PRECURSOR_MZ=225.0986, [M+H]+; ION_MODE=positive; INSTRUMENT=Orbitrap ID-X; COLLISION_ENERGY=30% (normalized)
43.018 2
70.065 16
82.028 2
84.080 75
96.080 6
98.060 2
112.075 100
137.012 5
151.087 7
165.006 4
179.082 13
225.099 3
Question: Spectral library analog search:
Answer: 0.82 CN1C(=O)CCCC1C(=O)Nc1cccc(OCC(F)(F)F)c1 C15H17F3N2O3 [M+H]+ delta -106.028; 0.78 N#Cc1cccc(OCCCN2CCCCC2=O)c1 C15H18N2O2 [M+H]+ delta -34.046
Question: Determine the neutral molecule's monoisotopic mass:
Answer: 224.0909
Question: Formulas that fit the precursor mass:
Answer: C9H12N4O3 (+1.7 ppm), C7H14F2N4S (+2.7 ppm), C6H13FN4O4 (-3.4 ppm), C9H20O2S2 (+3.8 ppm)
Question: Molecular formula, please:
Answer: C9H12N4O3
Question: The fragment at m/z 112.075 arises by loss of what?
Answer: C3H3N3O2
Question: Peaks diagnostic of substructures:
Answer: 70.065 = pyrrolinium (proline/pyrrolidine immonium)
Question: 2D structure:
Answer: O=C(O)c1cn(CC(=O)N2CCCC2)nn1
